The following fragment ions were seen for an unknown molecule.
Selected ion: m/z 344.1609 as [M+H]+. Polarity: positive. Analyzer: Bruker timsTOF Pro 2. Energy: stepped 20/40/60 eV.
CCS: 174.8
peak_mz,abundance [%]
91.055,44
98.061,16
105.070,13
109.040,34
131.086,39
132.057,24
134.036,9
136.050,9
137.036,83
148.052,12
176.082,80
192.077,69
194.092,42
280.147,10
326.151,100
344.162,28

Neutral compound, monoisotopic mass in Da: 343.1532. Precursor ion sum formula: C18H22N3O4+. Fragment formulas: 326.151 C18H20N3O3+; 192.077 C9H10N3O2+; 176.082 C9H10N3O+; 137.036 C6H5N2O2+; 91.055 C7H7+. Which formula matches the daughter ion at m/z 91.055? C7H7+. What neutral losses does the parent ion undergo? H2O (water) to 326.151. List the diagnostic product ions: 91.055 = benzyl/tropylium. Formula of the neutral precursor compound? C18H21N3O4. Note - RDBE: 10. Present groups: carboxylic acid, amide, benzene ring, morpholine, pyrazole. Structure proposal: Cn1ncc(C(=O)O)c1C(=O)N1CCOC(CCc2ccccc2)C1.
